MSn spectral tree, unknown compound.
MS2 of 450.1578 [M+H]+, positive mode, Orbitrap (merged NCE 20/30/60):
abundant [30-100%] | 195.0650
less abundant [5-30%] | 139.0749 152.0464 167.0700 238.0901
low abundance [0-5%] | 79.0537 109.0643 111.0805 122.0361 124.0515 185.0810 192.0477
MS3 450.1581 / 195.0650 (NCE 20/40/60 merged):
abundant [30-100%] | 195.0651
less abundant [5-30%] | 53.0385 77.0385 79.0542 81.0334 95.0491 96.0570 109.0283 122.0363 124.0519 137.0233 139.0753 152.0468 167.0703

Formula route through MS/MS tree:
C22H28NO7S+, minus C12H17NO3S gives C10H11O4+
Question: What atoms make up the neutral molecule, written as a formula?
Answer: C22H27NO7S
Question: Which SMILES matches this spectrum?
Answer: CCOC(=O)c1c(NC(=O)c2cc(OC)c(OC)c(OC)c2)sc2c1CC(C)(C)OC2
